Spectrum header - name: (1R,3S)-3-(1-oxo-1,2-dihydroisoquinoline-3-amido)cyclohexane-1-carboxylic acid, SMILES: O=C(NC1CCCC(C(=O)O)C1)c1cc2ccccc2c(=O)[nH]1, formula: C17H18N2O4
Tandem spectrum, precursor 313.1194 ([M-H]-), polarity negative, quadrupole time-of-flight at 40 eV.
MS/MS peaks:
+++ (>30%): 144.046 [C9H6NO-]. ++ (5-30%): 295.110 [C17H15N2O3-] / 251.120 [C16H15N2O-]. + (<5%): 187.051 [C10H7N2O2-] / 168.066 [C8H10NO3-] / 124.076 [C7H10NO-].
Collision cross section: 176.9
